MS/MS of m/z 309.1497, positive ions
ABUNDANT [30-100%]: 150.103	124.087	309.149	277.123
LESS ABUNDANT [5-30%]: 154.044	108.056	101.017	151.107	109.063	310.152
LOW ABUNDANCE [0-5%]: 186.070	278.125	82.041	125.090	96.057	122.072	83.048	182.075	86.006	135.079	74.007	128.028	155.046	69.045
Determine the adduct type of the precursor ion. [M+H]+
Q: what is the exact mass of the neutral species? 308.1419
Possible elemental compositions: C17H21FO4 (+0.1 ppm), C13H20N6OS (+1.6 ppm), C14H22F2O5 (-3.6 ppm), C12H24N2O5S (+5.9 ppm), C7H20ClF3N8 (-8.9 ppm); 32 CHNOPSFCl formulas within 10 ppm
State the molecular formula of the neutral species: C13H20N6OS
For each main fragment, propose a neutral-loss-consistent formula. 277.123 C12H17N6S+, 186.070 C7H12N3OS+, 154.044 C6H8N3S+, 150.103 C8H12N3+, 124.087 C6H10N3+, 108.056 C5H6N3+, 101.017 C3H5N2S+, 82.041 C3H4N3+
How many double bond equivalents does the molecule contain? 7
Identify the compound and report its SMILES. COC(C)c1nsc(NC(C)c2nnc3n2CCCC3)n1
MS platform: Bruker timsTOF Pro 2
Collision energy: stepped 20/40/60 eV
Collision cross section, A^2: 168.6
